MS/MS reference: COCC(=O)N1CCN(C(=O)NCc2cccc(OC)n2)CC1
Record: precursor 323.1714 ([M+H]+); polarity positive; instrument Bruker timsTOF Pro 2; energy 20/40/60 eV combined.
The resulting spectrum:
- '165.067','100'
- '122.060','92'
- '159.113','41'
- '77.039','10'
- '94.066','7'
- '107.037','7'
- '79.054','6'
- '92.050','5'
